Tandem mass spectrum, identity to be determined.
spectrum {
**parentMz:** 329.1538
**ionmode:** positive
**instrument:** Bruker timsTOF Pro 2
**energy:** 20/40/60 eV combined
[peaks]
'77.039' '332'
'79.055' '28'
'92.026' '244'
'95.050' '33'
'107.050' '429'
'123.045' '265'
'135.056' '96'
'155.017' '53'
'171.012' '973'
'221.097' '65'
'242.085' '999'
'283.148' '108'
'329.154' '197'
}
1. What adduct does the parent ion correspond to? [M+H]+
2. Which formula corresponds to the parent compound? C15H24N2O4S
3. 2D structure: CCN(C)C(=O)C(NS(=O)(=O)c1ccc(OC)cc1)C(C)C
